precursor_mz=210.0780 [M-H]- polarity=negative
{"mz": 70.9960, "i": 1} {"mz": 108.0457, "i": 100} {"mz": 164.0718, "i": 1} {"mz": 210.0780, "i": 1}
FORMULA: C10H13NO4
FRAGMENTS: 108.0457 C6H6NO-
SMILES: c1ccc(=O)n(CC(C)(O)C(=O)O)c1C
INSTRUMENT: Orbitrap ID-X
COLLISION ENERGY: NCE 30
